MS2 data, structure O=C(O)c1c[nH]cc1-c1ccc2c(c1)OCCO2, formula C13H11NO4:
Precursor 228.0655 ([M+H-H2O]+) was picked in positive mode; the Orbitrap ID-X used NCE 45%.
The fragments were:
m/z:115.0542; RelativeIntensity:61
m/z:116.0495; RelativeIntensity:120
m/z:117.0698; RelativeIntensity:83
m/z:128.0495; RelativeIntensity:331
m/z:144.0445; RelativeIntensity:497
m/z:144.0808; RelativeIntensity:82
m/z:145.0648; RelativeIntensity:84
m/z:154.0652; RelativeIntensity:50
m/z:156.0444; RelativeIntensity:512
m/z:157.0523; RelativeIntensity:62
m/z:172.0395; RelativeIntensity:1000
m/z:173.0599; RelativeIntensity:240
m/z:174.0553; RelativeIntensity:89
m/z:185.0473; RelativeIntensity:90
m/z:200.0707; RelativeIntensity:591
m/z:228.0658; RelativeIntensity:151
